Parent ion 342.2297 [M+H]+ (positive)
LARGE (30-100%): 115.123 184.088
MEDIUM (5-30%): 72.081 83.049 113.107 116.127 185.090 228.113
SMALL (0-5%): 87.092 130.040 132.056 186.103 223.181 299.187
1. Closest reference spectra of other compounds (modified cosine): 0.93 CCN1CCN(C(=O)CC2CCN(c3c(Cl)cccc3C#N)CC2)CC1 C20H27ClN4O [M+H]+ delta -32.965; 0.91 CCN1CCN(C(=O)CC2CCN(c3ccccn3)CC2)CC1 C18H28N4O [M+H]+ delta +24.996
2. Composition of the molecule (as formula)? C19H27N5O
3. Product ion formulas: 228.113 C13H14N3O+, 223.181 C13H23N2O+, 184.088 C11H10N3+, 115.123 C6H15N2+, 113.107 C6H13N2+, 87.092 C4H11N2+, 83.049 C5H7O+, 72.081 C4H10N+
4. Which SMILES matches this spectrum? CCN1CCN(C(=O)CC2CCN(c3ccc(C#N)nc3)CC2)CC1
5. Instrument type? Bruker timsTOF Pro 2
6. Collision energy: 40 eV
7. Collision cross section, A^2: 175.1
